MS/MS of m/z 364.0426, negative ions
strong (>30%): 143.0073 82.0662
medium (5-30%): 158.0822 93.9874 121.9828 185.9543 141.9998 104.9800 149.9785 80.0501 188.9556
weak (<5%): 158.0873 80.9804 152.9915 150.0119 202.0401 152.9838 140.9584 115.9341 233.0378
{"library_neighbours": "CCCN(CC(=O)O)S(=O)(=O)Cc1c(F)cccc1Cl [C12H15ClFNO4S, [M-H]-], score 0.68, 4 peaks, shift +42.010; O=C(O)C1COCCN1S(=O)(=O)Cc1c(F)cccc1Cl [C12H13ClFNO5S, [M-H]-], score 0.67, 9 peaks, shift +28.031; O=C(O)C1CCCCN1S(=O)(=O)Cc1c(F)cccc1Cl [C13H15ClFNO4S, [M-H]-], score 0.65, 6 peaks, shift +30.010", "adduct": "[M-H]-", "formula": "C14H17ClFNO5S", "precursor_ion": "C14H16ClFNO5S-", "fragments": "185.9543 C7H3ClO2S-, 158.0822 C7H12NO3-, 143.0073 C7H5ClF-, 82.0662 C5H8N-, 80.0501 C5H6N-", "smiles": "c1ccc(Cl)c(CS(=O)(=O)N2CCCC2(COC)C(=O)O)c1F", "instrument": "Bruker timsTOF Pro 2", "collision_energy": "60 eV", "ccs": "175.8"}
